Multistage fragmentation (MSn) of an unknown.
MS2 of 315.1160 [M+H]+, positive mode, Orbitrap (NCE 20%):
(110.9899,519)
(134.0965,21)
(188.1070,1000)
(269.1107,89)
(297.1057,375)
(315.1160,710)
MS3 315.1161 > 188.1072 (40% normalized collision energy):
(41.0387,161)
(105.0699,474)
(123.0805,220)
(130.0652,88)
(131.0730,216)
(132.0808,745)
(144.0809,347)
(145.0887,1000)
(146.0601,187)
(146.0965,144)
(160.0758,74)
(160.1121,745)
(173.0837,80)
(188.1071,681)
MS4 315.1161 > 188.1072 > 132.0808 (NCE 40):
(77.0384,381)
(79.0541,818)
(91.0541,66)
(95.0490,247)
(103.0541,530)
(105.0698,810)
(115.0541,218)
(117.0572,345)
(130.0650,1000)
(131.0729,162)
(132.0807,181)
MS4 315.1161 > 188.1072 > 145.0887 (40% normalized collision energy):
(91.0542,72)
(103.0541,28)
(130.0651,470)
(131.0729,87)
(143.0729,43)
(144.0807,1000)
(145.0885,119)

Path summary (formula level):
C17H19N2O2S+ -(C5H5NOS)-> C12H14NO+ -(C3H4O)-> C9H10N+
C17H19N2O2S+ -(C5H5NOS)-> C12H14NO+ -(C2H3O)-> C10H11N+
FORMULA	C17H18N2O2S
SMILES	Cc1cc(C)cc(N2CCC(NC(=O)c3cccs3)C2=O)c1
NAME	N-[1-(3,5-dimethylphenyl)-2-oxopyrrolidin-3-yl]thiophene-2-carboxamide
